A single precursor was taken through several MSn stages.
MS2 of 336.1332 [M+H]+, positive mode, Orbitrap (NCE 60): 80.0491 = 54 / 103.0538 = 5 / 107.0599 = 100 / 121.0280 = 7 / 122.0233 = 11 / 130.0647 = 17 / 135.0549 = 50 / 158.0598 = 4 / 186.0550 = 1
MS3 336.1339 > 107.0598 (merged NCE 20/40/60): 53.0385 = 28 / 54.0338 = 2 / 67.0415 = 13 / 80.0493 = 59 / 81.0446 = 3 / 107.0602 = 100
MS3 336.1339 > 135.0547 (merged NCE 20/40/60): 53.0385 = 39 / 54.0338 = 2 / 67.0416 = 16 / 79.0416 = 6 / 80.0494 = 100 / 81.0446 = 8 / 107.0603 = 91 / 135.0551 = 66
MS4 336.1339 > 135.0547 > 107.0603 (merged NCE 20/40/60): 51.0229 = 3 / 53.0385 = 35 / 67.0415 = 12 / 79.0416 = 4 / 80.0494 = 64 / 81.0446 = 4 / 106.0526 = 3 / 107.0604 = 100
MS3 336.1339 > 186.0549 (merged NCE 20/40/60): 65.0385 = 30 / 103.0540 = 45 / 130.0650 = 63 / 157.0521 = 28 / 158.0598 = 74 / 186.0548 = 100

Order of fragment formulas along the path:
C19H18N3O3+ -(C13H11NO3)-> C6H7N2+
C19H18N3O3+ -(C12H11NO2)-> C7H7N2O+ -(CO)-> C6H7N2+
C19H18N3O3+ -(C8H10N2O)-> C11H8NO2+
formula	C19H17N3O3
smiles	Cc1ccc(NC(=O)N2N=C(c3ccco3)CC2c2ccco2)cc1
